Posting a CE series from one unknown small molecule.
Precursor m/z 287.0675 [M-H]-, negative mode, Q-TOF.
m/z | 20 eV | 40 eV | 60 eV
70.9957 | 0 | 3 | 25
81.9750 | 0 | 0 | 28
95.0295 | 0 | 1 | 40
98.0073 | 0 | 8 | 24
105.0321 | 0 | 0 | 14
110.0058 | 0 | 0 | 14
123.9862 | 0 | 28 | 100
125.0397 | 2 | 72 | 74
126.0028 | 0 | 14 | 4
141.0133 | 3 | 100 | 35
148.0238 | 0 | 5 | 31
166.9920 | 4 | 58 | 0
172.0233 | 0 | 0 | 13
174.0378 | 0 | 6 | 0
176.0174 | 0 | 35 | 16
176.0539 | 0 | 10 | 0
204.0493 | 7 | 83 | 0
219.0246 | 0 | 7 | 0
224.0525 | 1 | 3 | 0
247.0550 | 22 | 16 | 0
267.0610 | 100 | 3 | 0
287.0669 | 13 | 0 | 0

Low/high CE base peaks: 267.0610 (C12H12FN2O2S-) / 123.9862 (C5H2NOS-).
{"formula": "C12H14F2N2O2S", "smiles": "NC(=O)c1cc(NC(=O)CC2CCCC2(F)F)cs1"}
